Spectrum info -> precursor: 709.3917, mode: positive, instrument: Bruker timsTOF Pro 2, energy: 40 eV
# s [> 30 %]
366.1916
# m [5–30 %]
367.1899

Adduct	[2M+Na]+
Formula	C18H25N5O2
